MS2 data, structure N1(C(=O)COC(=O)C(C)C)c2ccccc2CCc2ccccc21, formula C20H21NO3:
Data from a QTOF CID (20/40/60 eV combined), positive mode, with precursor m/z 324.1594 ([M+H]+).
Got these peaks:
{"ms2": {"180.082": 6, "192.082": 4, "193.089": 14, "196.113": 5, "206.098": 4, "207.104": 3, "208.113": 18, "218.097": 3, "220.077": 3, "221.083": 3, "236.108": 18, "254.119": 100}}
